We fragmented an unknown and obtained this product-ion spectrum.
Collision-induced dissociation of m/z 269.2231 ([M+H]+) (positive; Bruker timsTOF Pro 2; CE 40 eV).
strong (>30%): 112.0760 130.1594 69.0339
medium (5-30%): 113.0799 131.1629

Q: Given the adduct [M+H]+, what is the neutral mass? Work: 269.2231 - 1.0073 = 268.2158 Da.
The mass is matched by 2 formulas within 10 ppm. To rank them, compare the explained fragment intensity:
C15H28N2O2 +2.8 ppm, 95%
C8H25FN8O +8.5 ppm, 34%
Fragment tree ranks C15H28N2O2 first (+2.8 ppm, RDBE 3).
Annotated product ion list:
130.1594 C8H20N+, loss of C7H9NO2
112.0760 C6H10NO+, loss of C9H19NO
69.0339 C4H5O+, loss of C11H24N2O
Hit: (2S,4S)-N,N-dibutyl-4-methyl-6-oxopiperidine-2-carboxamide, C15H28N2O2, CCCCN(CCCC)C(=O)C1CC(C)CC(=O)N1
The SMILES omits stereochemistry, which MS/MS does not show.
